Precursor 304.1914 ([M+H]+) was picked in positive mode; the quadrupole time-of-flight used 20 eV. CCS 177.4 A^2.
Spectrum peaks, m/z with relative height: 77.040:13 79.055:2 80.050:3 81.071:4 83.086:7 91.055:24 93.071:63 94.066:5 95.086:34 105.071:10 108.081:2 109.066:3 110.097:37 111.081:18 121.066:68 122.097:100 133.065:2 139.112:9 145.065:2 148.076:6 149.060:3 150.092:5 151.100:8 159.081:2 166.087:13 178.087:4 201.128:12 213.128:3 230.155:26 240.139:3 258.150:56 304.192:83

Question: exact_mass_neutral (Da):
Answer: 303.1834
Question: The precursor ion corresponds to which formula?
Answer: C18H26NO3+
Question: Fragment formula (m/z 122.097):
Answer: C8H12N+
Question: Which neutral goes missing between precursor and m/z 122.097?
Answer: C10H14O3
Question: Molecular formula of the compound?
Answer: C18H25NO3
Question: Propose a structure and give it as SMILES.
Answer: CCOC1CC(NC(=O)COc2ccccc2C)C12CCC2
